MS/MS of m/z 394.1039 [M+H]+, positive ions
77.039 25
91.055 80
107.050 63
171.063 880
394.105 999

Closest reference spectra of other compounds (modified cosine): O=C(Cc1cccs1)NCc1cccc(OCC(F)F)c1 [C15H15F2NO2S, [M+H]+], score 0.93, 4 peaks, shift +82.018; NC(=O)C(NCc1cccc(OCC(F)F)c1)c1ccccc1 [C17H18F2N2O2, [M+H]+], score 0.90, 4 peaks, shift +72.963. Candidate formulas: C10H24N3O9PS (-1.2 ppm), C18H17F2N3O3S (+1.9 ppm), C21H11N7O2 (-2.0 ppm), C10H21FN3O10P (+4.5 ppm), C17H20Cl2F3N3 (-5.1 ppm); 160 CHNOPSFCl formulas within 10 ppm. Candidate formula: C18H17F2N3O3S. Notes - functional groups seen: sulfone; benzene ring; pyrimidine. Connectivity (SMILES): CS(=O)(=O)c1ccc2ncnc(NCc3cccc(OCC(F)F)c3)c2c1. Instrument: Bruker timsTOF Pro 2. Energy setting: 20/40/60 eV combined. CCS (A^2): 195.2.
